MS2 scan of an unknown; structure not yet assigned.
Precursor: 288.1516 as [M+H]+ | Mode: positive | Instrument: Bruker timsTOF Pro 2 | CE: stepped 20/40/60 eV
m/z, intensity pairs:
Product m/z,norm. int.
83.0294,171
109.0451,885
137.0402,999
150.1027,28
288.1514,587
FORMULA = C16H18FN3O
SMILES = Cc1ccc(F)cc1C(=O)N1CCCC(c2ccn[nH]2)C1
